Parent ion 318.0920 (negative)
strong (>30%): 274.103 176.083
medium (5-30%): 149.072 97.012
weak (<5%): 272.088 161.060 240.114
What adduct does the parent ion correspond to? [M-H]-. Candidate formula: C15H17N3O3S. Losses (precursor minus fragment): CO2 (carbon dioxide) to 274.103; CH2O2 (formic acid (or H2O + CO)) to 272.088. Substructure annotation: carboxylic acid, methoxy, tertiary amine, thiophene, pyrimidine. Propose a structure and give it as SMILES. COCc1ncc2c(n1)CCN(Cc1ccsc1C(=O)O)C2. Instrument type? Bruker timsTOF Pro 2. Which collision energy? 20 eV. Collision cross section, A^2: 181.2.
